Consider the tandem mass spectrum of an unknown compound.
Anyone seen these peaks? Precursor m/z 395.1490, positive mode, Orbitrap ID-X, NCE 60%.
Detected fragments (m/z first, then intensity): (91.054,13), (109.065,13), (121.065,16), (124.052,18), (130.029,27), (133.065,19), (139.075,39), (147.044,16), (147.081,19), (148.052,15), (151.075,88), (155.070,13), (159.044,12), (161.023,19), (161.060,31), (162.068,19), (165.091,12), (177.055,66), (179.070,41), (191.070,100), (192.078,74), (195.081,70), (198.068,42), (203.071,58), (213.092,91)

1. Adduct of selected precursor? [M+H]+
2. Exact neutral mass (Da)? 394.1416
3. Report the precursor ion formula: C23H23O6+
4. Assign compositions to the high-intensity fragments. 213.092 C14H13O2+; 195.081 C14H11O+; 192.078 C11H12O3+; 191.070 C11H11O3+; 151.075 C9H11O2+
5. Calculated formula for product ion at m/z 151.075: C9H11O2+
6. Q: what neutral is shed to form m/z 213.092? C9H10O4
7. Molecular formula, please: C23H22O6
8. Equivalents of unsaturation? 13
9. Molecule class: Isoflavonoids / Rotenoids
10. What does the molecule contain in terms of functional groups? ketone; methoxy; benzene ring
11. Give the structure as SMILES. COc1cc2c(cc1OC)C1C(=O)c3ccc4c(c3OC1CO2)C=CC(C)(C)O4
12. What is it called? Deguelin
13. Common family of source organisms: Fabaceae
